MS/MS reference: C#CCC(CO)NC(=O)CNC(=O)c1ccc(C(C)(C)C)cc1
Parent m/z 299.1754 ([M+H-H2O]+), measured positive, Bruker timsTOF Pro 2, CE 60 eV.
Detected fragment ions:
77.0389 11 C6H5+
79.0552 9 C6H7+
90.0473 8
91.0549 52
93.0705 4
103.0552 12
105.0707 52
115.0550 9 C9H7+
117.0707 28 C9H9+
118.0787 100 C9H10+
131.0491 5
131.0859 6 C10H11+
133.1022 11 C10H13+
146.0734 40 C10H10O+
161.0969 37 C11H13O+
